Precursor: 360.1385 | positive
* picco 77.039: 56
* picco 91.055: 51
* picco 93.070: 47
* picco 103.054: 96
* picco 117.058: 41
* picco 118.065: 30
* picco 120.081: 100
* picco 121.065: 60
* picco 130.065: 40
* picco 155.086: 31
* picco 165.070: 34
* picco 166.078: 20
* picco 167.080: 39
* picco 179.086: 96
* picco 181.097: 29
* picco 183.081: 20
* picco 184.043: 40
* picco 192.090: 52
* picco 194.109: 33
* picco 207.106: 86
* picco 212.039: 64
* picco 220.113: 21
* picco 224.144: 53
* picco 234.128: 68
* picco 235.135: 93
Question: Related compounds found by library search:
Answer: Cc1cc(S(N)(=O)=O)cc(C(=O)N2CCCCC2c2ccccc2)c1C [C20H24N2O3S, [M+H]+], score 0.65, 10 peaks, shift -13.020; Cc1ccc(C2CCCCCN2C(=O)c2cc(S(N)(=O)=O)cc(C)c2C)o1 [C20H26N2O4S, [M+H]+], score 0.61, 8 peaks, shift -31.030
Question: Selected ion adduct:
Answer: [M+H]+
Question: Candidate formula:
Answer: C18H21N3O3S
Question: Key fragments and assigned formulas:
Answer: 212.039 C9H10NO3S+; 120.081 C8H10N+; 103.054 C8H7+; 91.055 C7H7+; 77.039 C6H5+
Question: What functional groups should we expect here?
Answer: amide, sulfonamide, benzene ring, pyridine, pyrrolidine
Question: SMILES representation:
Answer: Cc1cc(S(N)(=O)=O)cc(C(=O)N2CCCC2c2cccnc2)c1C
Question: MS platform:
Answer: Bruker timsTOF Pro 2
Question: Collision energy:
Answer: 60 eV
Question: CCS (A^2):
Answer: 178.0
